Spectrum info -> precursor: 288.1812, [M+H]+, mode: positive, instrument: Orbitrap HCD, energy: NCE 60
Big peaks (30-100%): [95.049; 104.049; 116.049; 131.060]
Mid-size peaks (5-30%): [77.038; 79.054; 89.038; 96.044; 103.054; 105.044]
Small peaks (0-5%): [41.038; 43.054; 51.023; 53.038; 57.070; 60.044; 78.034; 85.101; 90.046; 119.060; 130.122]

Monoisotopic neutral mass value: 287.1746. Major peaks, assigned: 116.049 C8H6N+, 104.049 C7H6N+, 96.044 C5H6NO+, 95.049 C6H7O+, 77.038 C6H5+. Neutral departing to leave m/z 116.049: C7H16N4O. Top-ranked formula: C15H21N5O. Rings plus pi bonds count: 8. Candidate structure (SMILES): CCCC(C)CC(=O)NCc1ccc(-c2nn[nH]n2)cc1.
